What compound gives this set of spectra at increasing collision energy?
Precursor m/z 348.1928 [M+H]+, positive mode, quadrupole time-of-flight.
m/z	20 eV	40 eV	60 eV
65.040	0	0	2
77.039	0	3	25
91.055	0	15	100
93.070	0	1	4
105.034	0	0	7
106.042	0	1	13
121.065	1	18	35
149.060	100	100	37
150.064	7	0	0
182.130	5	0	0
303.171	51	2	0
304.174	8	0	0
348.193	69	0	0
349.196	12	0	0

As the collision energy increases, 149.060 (C9H9O2+) gives way to 91.055 (C7H7+) as the dominant ion.
{"fragments": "303.171 C17H23N2O3+; 149.060 C9H9O2+; 121.065 C8H9O+; 91.055 C7H7+; 77.039 C6H5+", "formula": "C18H25N3O4", "smiles": "c1(OC)cc(C(=O)N2CCN(C3(C(N)=O)CCOC3)CC2)ccc1C", "name": "3-[4-(3-methoxy-4-methylbenzoyl)piperazin-1-yl]oxolane-3-carboxamide"}
